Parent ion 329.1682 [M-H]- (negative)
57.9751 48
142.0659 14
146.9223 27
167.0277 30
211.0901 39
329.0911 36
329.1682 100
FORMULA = C19H26N2OS
GROUPS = thioether, benzene ring, pyrimidine
SMILES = CCCCCc1c(C)[nH]c(SCc2cc(C)ccc2C)nc1=O
INSTRUMENT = Orbitrap ID-X
COLLISION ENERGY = stepped or merged NCE 20/45/60
